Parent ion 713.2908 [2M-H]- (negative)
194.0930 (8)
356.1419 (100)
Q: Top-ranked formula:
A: C19H20FN3O3
Q: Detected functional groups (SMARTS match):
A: carboxylic acid, amide, benzene ring, piperidine, pyrazole, aryl fluoride
Q: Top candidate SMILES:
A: O=C(O)c1cn[nH]c1C1CCCCN1C(=O)CC=Cc1ccc(F)cc1
Q: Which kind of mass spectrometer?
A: Bruker timsTOF Pro 2
Q: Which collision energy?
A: 20 eV
Q: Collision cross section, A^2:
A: 259.6
